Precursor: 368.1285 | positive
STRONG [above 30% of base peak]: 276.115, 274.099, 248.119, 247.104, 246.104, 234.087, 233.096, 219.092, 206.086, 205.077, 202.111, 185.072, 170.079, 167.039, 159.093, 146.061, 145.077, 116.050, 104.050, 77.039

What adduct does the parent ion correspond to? [M+H]+
Formulas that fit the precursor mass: C19H20F3NOS (-1.5 ppm), C19H18ClN5O (+3.4 ppm), C11H19ClF5N5O (+3.8 ppm), C19H26ClNS2 (+4.6 ppm), C14H18ClF4N5 (+6.9 ppm); 95 CHNOPSFCl formulas within 10 ppm
Composition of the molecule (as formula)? C19H18ClN5O
Resolved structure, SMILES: CN1CCCN(C(=O)c2cn(-c3ccccc3)nn2)c2cc(Cl)ccc21
Instrument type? Bruker timsTOF Pro 2
Which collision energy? 60 eV
Collision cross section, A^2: 186.7
